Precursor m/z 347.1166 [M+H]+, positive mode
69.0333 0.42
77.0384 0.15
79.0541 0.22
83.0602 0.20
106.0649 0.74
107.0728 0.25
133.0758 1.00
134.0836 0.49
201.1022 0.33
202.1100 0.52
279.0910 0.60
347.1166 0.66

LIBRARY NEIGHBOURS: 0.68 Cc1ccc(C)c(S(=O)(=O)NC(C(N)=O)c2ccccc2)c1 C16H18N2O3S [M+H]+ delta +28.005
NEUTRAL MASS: 346.1100
CANDIDATE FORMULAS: C16H18N4O3S (-1.8 ppm), C15H26Cl2F2S (-2.1 ppm), C18H19ClN2O3 (+2.6 ppm), C10H23ClN4O5S (+4.5 ppm); 41 CHNOPSFCl formulas within 5 ppm
FORMULA: C16H18N4O3S
FRAGMENTS: 279.0910 C12H15N4O2S+; 202.1100 C12H14N2O+; 201.1022 C12H13N2O+; 134.0836 C8H10N2+; 133.0758 C8H9N2+; 107.0728 C7H9N+; 106.0649 C7H8N+; 69.0333 C4H5O+
GROUPS: amide; aniline nitrogen; sulfonamide; benzene ring; pyrazole
SMILES: Cn1cc(S(=O)(=O)Nc2ccc3c(c2)N(C(=O)C2CC2)CC3)cn1
INSTRUMENT: Orbitrap ID-X, MSn scans merged into one pseudo-MS2
COLLISION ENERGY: NCE 20/30/40/60 merged
